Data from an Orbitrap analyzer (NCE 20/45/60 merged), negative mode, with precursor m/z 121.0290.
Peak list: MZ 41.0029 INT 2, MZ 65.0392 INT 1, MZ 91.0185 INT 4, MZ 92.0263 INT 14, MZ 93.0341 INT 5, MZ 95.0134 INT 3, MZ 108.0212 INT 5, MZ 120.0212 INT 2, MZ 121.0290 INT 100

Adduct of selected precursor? [M-H]-
Best-fit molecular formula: C7H6O2
Write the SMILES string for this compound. O=Cc1ccc(O)cc1
Common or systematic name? 4-hydroxybenzaldehyde
Which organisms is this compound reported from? Gastrodia elata, Vanilla planifolia and 82 more
